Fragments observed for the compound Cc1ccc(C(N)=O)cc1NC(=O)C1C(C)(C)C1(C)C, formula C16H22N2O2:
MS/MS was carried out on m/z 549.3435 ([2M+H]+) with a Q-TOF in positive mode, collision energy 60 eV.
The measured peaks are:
69.071(3) 97.101(8) 106.064(2) 108.080(12) 125.096(100) 134.060(17) 151.088(5) 174.127(6) 257.169(2) 258.150(97)
CCS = 243.5
